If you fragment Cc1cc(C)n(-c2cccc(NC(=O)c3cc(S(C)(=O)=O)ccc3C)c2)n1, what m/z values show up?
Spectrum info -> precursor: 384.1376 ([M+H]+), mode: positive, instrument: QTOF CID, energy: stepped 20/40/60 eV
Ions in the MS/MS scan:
91.0547 13 "C7H7+"
107.0495 10
119.0496 30 "C8H7O+"
169.0321 5 "C8H9O2S+"
197.0273 16 "C9H9O3S+"
304.1446 4 "C19H18N3O+"
305.1516 3 "C19H19N3O+"
384.1382 100 "C20H22N3O3S+"
